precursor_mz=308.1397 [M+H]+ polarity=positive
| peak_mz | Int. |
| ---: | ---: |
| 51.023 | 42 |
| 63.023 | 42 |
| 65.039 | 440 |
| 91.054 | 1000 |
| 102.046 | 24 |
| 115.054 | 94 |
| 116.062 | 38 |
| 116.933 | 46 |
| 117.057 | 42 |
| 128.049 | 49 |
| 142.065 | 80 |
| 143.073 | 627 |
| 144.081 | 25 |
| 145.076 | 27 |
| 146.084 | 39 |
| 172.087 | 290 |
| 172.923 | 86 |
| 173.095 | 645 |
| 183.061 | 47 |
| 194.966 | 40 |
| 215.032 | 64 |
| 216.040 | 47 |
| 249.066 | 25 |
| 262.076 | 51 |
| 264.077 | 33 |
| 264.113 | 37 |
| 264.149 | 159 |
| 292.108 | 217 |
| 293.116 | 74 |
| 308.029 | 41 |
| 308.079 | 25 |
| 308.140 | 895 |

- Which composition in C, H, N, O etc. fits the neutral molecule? C18H17N3O2
- Composition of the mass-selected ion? C18H18N3O2+
- Major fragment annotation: 292.108 C17H14N3O2+; 173.095 C10H11N3+; 172.087 C10H10N3+; 91.054 C7H7+; 65.039 C5H5+
- Does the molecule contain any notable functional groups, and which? phenol; methoxy; aniline nitrogen; benzene ring; pyrazole
- Can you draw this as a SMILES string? COc1cc(O)ccc1C1Nc2ccccc2-c2cc(C)nn21
- Compound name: 3-methoxy-4-(2-methyl-5,6-dihydropyrazolo[1,5-c]quinazolin-5-yl)phenol
- MS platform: Orbitrap ID-X, MSn scans merged into one pseudo-MS2
- Which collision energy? NCE 20/40/45/60 merged
